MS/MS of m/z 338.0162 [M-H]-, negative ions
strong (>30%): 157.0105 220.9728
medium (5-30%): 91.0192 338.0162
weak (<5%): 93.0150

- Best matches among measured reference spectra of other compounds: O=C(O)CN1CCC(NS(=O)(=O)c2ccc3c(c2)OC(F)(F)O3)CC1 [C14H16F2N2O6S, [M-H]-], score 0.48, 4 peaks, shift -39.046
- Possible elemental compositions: C12H13ClF2NO4P (-1.2 ppm), C11H11F2NO7S (+3.1 ppm), C7H16ClFN3O5PS (+4.1 ppm), C12H12F3NO3S2 (+7.1 ppm); 106 CHNOPSFCl formulas within 10 ppm
- Proposed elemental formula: C11H11F2NO7S
- Exercise: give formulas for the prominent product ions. 157.0105 C7H3F2O2-; 93.0150 C6H2F-; 91.0192 C6H3O-
- Assigned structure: CC(O)C(NS(=O)(=O)c1ccc2c(c1)OC(F)(F)O2)C(=O)O
- Name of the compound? (2S,3S)-2-(2,2-difluoro-1,3-dioxaindane-5-sulfonamido)-3-hydroxybutanoic acid
- Instrument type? Bruker timsTOF Pro 2
- Collision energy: stepped 20/40/60 eV
- CCS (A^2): 164.2
